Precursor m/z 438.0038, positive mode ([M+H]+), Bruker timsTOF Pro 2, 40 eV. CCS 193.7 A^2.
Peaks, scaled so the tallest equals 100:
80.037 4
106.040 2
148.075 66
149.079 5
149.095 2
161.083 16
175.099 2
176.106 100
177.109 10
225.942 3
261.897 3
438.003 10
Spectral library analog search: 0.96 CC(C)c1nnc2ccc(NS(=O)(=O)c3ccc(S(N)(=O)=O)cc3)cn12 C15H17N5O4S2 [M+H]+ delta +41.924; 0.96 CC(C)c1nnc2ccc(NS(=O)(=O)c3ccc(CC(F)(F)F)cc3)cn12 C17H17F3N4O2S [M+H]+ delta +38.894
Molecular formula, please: C16H13BrFN5O2S
Which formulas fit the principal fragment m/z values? 261.897 C7H2BrFNO2S+
Does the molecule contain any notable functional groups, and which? nitrile, sulfonamide, benzene ring, pyridine, aryl fluoride, aryl bromide
Compound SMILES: c12ccc(NS(=O)(=O)c3cc(Br)c(C#N)cc3F)cn1c(C(C)C)nn2
